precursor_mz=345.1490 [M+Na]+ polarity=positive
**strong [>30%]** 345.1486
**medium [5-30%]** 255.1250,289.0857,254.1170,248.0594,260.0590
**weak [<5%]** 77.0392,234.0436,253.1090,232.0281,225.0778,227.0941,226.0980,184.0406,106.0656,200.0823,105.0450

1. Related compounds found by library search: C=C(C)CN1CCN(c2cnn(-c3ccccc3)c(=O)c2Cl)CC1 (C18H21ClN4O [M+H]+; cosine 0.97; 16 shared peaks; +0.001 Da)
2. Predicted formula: C16H20F2N4O
3. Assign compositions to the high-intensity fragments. 255.1250 C14H15N4O+; 254.1170 C14H14N4O+
4. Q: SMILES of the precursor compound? Cc1ccn2cc(C(=O)NC3CCN(CC(F)F)CC3)nc2c1
5. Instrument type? Bruker timsTOF Pro 2
6. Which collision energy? stepped 20/40/60 eV
7. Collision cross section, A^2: 189.8
